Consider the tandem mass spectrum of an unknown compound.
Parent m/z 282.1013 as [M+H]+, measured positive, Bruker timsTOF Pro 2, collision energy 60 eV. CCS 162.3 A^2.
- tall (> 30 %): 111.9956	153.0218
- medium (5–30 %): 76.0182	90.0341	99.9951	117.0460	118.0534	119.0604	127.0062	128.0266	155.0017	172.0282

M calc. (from [M+H]+): 282.1013 - 1.0073 = 281.0940 Da
Neutral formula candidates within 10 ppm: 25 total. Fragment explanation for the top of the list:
C13H16ClN3O2 +3.3 ppm, 100%
C12H16N3O3P +3.9 ppm, 100%
C11H12FN5O3 +5.7 ppm, 100%
Tie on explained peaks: C13H16ClN3O2 vs C12H16N3O3P. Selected C13H16ClN3O2 at +3.3 ppm, RDBE 7.
Observed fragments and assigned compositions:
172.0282 C6H7ClN3O+, loss of C7H10O
155.0017 C6H4ClN2O+, loss of C7H13NO
153.0218 C7H6ClN2+, loss of C6H11NO2
127.0062 C5H4ClN2+, loss of C8H13NO2
119.0604 C7H7N2+, loss of C6H10ClNO2
118.0534 C7H6N2+, loss of C6H11ClNO2
111.9956 C5H3ClN+, loss of C8H14N2O2
76.0182 C5H2N+, loss of C8H15ClN2O2
Identified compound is 5-chloro-6-{octahydrocyclopenta[b][1,4]oxazin-4-yl}pyridine-3-carboxamide; C13H16ClN3O2; NC(=O)c1cnc(N2CCOC3CCCC32)c(Cl)c1
